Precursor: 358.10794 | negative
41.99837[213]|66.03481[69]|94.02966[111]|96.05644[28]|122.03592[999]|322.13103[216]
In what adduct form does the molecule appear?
[M+Cl]-
Predicted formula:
C17H17N5O2
Diagnostic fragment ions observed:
41.99837 = cyanate
Which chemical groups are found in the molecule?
urea; benzene ring; pyridine; pyrazole
2D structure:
c1cc(Cn2ccccc2=O)ccc1NC(=O)Nc1[nH]ncc1C
Which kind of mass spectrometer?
Orbitrap ID-X, MSn scans merged into one pseudo-MS2
Collision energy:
merged NCE 15/20/40/60
